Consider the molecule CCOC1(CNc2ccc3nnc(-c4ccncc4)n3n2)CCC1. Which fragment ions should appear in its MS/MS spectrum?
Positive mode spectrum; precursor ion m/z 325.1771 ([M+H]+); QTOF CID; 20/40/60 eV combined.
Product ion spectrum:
low abundance, 0-5%: m/z 197.0739 143.0575
less abundant, 5-30%: m/z 297.1462 279.1354 251.1044 226.0963 225.0889 213.0877 212.0813 198.0779 169.0639 105.0450 91.0418 79.0419
abundant, 30-100%: m/z 325.1776 269.1152
Collision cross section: 186.6
